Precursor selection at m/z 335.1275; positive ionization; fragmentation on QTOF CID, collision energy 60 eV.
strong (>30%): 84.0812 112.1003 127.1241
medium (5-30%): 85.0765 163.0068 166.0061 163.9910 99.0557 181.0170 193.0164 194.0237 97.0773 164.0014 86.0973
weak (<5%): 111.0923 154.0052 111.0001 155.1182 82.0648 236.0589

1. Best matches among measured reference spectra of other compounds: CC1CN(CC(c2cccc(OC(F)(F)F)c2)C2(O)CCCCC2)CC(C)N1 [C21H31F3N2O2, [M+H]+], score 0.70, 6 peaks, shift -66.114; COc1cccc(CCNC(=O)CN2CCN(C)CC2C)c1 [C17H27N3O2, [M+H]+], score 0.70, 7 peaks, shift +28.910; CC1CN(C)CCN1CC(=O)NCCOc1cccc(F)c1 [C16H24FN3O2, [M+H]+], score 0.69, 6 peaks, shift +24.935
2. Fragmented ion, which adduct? [M+H]+
3. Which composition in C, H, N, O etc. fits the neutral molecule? C16H19ClN4O2
4. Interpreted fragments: 127.1241 C7H15N2+, 112.1003 C6H12N2+, 84.0812 C5H10N+
5. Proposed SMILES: CC(C)N1CCN(Cc2nc3ccc(Cl)cc3c(=O)[nH]2)CC1=O
